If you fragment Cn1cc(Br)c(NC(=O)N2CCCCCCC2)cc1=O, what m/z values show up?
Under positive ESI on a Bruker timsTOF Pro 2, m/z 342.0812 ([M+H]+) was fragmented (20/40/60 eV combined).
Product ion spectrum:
Mz:342.082, abundance:747 / Mz:228.961, abundance:999 / Mz:203.965, abundance:66 / Mz:150.043, abundance:33 / Mz:140.107, abundance:100 / Mz:122.048, abundance:61 /
Mz:121.040, abundance:25 / Mz:114.128, abundance:211 / Mz:112.113, abundance:52 / Mz:84.082, abundance:22
CCS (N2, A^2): 171.8
